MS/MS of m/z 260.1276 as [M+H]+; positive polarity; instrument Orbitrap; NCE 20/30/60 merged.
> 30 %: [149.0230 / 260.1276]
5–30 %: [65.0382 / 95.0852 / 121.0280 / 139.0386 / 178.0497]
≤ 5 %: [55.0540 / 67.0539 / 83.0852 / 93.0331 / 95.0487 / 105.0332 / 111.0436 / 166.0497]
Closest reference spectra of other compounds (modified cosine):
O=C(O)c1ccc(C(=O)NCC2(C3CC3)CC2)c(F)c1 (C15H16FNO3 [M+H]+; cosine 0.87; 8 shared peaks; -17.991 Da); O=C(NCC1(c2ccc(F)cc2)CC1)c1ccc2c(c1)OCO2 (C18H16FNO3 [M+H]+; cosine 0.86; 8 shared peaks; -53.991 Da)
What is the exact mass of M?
259.1208
Formula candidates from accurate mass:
C13H19F2NS (-1.2 ppm), C9H18N5O2P (+2.0 ppm), C15H17NO3 (-2.0 ppm); 9 CHNOPSFCl formulas within 5 ppm
Anyone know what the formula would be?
C15H17NO3
Key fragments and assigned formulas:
178.0497 C9H8NO3+; 149.0230 C8H5O3+; 65.0382 C5H5+
What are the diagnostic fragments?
105.0332 = benzoyl
In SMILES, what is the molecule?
CC1(C)C2CN(C(=O)c3ccc(C(=O)O)cc3)CC21
